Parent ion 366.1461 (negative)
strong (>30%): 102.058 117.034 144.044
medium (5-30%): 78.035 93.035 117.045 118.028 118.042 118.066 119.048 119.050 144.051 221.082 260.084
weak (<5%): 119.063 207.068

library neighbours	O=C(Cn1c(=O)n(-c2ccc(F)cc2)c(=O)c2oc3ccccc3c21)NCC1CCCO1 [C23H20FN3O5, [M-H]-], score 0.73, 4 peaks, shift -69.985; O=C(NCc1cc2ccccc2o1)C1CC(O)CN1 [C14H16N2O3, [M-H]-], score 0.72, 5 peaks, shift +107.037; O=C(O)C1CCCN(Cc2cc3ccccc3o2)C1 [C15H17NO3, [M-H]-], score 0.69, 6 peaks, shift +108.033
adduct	[M-H]-
neutral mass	367.1532
formula	C20H21N3O4
precursor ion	C20H20N3O4-
fragments	260.084 C16H10N3O-; 119.063 C7H7N2-; 119.050 C8H7O-; 118.066 C8H8N-; 102.058 C4H8NO2-; 78.035 C5H4N-
groups	amide, methoxy, benzene ring, pyridine, furan
smiles	COCC(=O)N(C)CC(=O)NC(c1cccnc1)c1cc2ccccc2o1
instrument	Bruker timsTOF Pro 2
collision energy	60 eV
ccs	192.3
